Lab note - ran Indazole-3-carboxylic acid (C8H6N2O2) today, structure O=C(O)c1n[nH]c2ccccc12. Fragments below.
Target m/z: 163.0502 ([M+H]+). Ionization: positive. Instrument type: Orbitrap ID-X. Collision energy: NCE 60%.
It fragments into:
TALL, over 30%: 90.0340
MEDIUM, 5 to 30%: 63.0230, 81.0336, 89.0388, 117.0451, 163.0509, 145.0402, 108.0447
